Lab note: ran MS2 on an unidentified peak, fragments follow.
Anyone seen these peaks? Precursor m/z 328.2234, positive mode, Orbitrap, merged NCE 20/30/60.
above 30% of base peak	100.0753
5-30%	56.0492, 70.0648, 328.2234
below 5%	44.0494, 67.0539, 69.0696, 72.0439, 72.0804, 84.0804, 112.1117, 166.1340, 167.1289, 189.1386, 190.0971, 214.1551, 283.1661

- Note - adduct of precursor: [M+H]+
- State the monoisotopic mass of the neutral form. 327.2158
- Which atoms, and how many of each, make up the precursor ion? C16H30N3O4+
- Interpreted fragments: 100.0753 C5H10NO+, 70.0648 C4H8N+, 56.0492 C3H6N+
- Suggest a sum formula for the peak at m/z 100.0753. C5H10NO+
- Which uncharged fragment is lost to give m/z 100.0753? C11H20N2O3
- Telltale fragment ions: 100.0753 = methylene-morpholinium
- Chemical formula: C16H29N3O4
- Degrees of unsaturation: 4
- functional_groups: carboxylic acid; amide; tertiary amine; piperazine; morpholine
- Elucidated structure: CC(C)CC(C(=O)O)N1CCN(C(=O)CN2CCOCC2)CC1
